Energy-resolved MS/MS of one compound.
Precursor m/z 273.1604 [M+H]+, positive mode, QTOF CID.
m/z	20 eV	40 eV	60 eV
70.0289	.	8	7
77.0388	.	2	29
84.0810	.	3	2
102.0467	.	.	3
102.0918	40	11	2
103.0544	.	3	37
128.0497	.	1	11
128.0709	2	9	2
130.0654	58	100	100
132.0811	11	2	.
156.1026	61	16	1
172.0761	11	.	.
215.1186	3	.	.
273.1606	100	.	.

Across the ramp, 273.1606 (C16H21N2O2+) is the base peak at the low end and 130.0654 (C9H8N+) at the high end.
Q: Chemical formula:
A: C16H20N2O2
Q: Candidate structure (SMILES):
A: CC1CN(C(=O)CCn2ccc3ccccc32)CCO1
